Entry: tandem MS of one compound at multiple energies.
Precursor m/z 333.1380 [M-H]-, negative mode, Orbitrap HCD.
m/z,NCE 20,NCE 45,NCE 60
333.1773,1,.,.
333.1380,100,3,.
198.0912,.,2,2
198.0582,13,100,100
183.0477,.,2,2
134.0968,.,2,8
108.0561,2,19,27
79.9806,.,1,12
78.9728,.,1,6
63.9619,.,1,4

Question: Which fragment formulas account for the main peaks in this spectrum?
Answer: 108.0561 C5H6N3-; 79.9806 H2NO2S-
Question: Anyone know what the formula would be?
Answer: C16H22N4O2S
Question: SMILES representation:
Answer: Cc1ccc(NCCNS(=O)(=O)c2cc(C)c(C)cc2C)nn1
